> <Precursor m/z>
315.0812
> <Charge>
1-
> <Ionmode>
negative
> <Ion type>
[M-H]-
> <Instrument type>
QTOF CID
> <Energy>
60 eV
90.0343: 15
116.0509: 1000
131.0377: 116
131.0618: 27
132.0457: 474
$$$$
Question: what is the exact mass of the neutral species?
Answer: 316.0882
Question: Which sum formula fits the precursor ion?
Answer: C16H15N2O3S-
Question: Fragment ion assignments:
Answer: 116.0509 C8H6N-
Question: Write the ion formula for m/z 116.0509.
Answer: C8H6N-
Question: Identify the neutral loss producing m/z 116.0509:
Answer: C8H9NO3S
Question: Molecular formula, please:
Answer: C16H16N2O3S
Question: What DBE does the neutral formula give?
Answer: 10
Question: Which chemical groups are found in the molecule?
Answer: alcohol; nitrile; sulfonamide; benzene ring
Question: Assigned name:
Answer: 4-cyano-N-(2-hydroxy-1-phenylethyl)-2-methylbenzene-1-sulfonamide
Question: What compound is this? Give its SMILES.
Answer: Cc1cc(C#N)ccc1S(=O)(=O)NC(CO)c1ccccc1
